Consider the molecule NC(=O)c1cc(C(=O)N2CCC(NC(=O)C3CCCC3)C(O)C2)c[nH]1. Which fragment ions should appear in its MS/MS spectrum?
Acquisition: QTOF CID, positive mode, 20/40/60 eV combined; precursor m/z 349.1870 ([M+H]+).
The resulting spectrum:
-----
82.0652	367 (C5H8N+)
120.0084	999 (C6H2NO2+)
137.0350	307 (C6H5N2O2+)
195.1501	307 (C11H19N2O+)
213.1604	424 (C11H21N2O2+)
349.1868	201 (C17H25N4O4+)
-----
